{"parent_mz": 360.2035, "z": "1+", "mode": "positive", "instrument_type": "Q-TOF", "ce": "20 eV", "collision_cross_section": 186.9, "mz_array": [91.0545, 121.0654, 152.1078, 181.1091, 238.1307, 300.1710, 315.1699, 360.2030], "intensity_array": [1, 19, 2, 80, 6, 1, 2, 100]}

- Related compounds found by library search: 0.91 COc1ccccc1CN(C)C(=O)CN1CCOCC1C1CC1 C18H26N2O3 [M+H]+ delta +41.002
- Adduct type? [M+H]+
- Elemental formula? C18H25N5O3
- Composition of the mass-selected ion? C18H26N5O3+
- Canonical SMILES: O(C)C1CN(CC(=O)N(C)Cc2ccccc2OC)CC1c1c[nH]nn1
- Chemical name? 2-[(3S,4S)-3-methoxy-4-(1H-1,2,3-triazol-4-yl)pyrrolidin-1-yl]-N-[(2-methoxyphenyl)methyl]-N-methylacetamide
